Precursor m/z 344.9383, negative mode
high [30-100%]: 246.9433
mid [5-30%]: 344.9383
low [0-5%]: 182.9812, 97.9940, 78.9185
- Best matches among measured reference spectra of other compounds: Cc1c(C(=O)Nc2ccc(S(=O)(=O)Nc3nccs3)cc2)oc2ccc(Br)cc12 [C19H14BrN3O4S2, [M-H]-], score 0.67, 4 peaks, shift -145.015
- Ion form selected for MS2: [M-H]-
- Top-ranked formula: C11H11BrN2O2S2
- What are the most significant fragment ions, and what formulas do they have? 246.9433 C8H8BrO2S-; 182.9812 C8H8Br-; 97.9940 C3H2N2S-; 78.9185 Br-
- Mass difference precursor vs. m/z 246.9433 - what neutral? C3H2N2S
- List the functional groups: sulfonamide; benzene ring; thiazole; aryl bromide
- Annotated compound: 4-bromo-2,5-dimethyl-N-(1,3-thiazol-2-yl)benzenesulfonamide
- Can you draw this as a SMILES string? Cc1cc(S(=O)(=O)Nc2nccs2)c(C)cc1Br
- Instrument: Orbitrap ID-X
- Energy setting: NCE 30%
